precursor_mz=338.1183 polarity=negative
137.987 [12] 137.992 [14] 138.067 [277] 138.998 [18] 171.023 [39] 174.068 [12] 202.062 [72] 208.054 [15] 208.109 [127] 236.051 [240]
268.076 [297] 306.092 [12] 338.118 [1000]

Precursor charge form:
[M-H]-
State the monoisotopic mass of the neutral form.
339.1253
Which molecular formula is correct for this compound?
C15H21N3O4S
Which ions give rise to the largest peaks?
268.076 C11H14N3O3S-, 236.051 C10H10N3O2S-, 171.023 C6H7N2O2S-
Candidate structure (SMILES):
COC(=O)Cc1csc(NC(=O)C2CCCN2C(=O)C(C)C)n1
Name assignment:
methyl 2-{2-[1-(2-methylpropanoyl)pyrrolidine-2-amido]-1,3-thiazol-4-yl}acetate
MS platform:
Bruker timsTOF Pro 2
CE:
20/40/60 eV combined
Collision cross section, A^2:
185.7
